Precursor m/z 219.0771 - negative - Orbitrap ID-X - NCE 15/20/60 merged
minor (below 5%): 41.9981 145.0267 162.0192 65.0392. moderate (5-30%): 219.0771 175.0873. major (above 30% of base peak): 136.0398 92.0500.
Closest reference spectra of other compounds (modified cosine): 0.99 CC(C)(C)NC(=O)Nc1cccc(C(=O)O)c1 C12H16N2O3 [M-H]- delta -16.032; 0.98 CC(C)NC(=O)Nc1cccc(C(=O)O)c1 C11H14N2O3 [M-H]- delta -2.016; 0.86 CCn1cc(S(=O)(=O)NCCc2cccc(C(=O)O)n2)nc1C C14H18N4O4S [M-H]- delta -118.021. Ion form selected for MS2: [M-H]-. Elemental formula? C11H12N2O3. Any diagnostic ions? 41.9981 = cyanate. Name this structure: 3-[(cyclopropylcarbamoyl)amino]benzoic acid. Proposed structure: O=C(Nc1cccc(C(=O)O)c1)NC1CC1.
